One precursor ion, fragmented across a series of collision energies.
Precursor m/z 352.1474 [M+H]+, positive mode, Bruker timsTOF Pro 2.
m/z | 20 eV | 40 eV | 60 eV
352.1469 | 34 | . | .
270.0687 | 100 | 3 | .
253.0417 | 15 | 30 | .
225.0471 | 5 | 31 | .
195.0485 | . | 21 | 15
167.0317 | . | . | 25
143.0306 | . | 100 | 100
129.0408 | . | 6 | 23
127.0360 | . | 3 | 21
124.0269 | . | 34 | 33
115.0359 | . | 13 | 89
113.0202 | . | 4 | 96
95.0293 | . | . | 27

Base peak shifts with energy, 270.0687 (C11H10F2N3O3+) first, then 143.0306 (C7H5F2O+) at the top of the ramp.
fragments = 270.0687 C11H10F2N3O3+, 253.0417 C11H7F2N2O3+, 225.0471 C10H7F2N2O2+, 143.0306 C7H5F2O+, 127.0360 C7H5F2+, 124.0269 C5H4N2O2+, 115.0359 C6H5F2+, 113.0202 C6H3F2+
formula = C17H19F2N3O3
smiles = c1(F)cc(F)cc(OCc2nc(CC(=O)NC3CCCCC3)no2)c1
